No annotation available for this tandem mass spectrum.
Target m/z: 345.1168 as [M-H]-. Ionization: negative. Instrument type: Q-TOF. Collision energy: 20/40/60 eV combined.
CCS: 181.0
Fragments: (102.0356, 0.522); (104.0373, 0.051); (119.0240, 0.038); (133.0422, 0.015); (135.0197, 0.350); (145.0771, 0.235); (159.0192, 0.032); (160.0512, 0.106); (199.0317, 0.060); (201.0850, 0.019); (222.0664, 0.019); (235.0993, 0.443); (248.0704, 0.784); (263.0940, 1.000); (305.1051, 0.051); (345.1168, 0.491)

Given [M-H]-, one obtains M = 345.1168 + 1.0073 = 346.1241 Da.
The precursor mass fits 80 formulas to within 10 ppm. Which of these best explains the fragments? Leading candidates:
C17H16F2N4O2 -0.2 ppm, 99%
C12H17ClF2N8 +2.3 ppm, 99%
C10H13F3N10O +4.3 ppm, 99%
The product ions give C17H16F2N4O2 and C12H17ClF2N8 the same support; formula: C17H16F2N4O2 (-0.2 ppm, RDBE 11).
Top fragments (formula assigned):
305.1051 C17H13N4O2-, loss of F2H2
263.0940 C15H11N4O-, loss of C2H4F2O
235.0993 C14H11N4-, loss of C3H4F2O2
160.0512 C8H6N3O-, loss of C9H9F2NO
145.0771 C9H9N2-, loss of C8H6F2N2O2
135.0197 C6H3N2O2-, loss of C11H12F2N2
104.0373 C6H4N2-, loss of C11H11F2N2O2
Fragment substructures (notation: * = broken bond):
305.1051 *C(*)COc1ncccc1NC(=O)N(C)Cc1cccc(C#N)c1
263.0940 *c1ncccc1NC(=O)N(C)Cc1cccc(C#N)c1
160.0512 *CN(C)C(=O)Nc1cccnc1*
145.0771 *N(C)Cc1cccc(C#N)c1
Final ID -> c1ccc(CN(C)C(=O)Nc2cccnc2OCC(F)F)cc1C#N | C17H16F2N4O2
